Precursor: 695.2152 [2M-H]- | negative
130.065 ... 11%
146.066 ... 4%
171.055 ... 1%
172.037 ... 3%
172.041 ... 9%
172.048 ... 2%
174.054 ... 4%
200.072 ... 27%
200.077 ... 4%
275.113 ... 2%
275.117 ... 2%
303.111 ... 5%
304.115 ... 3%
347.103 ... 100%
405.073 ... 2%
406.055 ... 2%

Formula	C20H16N2O4
Groups	carboxylic acid; amide; benzene ring
Smiles	O=C(O)C1Cc2ccccc2CN1C(=O)c1cc(-c2ccccc2)no1
Instrument	Bruker timsTOF Pro 2
Collision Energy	40 eV
Ccs	254.8
